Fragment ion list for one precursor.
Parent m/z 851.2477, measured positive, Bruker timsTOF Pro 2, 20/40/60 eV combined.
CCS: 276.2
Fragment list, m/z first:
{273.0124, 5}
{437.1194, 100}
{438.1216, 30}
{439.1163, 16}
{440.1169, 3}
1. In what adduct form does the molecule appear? [2M+Na]+
2. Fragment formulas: 273.0124 C11H10N2NaOS2+
3. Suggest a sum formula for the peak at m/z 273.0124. C11H10N2NaOS2+
4. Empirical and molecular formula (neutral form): C19H22N6OS2
5. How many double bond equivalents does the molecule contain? 12
6. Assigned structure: Cc1nc(-c2ccc(CCNC(=O)N3CCN(c4ncccn4)CC3)s2)cs1
